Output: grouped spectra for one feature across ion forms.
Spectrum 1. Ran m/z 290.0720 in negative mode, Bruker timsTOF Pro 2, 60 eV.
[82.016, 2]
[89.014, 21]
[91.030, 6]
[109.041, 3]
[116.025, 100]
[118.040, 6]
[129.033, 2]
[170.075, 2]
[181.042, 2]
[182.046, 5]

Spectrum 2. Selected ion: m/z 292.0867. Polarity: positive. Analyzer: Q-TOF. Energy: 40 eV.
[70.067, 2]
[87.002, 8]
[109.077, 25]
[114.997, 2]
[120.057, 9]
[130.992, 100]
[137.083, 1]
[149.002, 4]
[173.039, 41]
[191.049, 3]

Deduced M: 291.0793 from 290.0720 as [M-H]-; 291.0794 from 292.0867 as [M+H]+.
Formula	C12H13N5O2S
Fragments	from the [M-H]- precursor, 118.040 C6H4N3-; 116.025 C6H2N3-; 91.030 C5H3N2-; 89.014 C5HN2-
Name	N-(4-cyanopyridin-2-yl)-1-(propan-2-yl)-1H-imidazole-4-sulfonamide
Smiles	CC(C)n1cnc(S(=O)(=O)Nc2cc(C#N)ccn2)c1
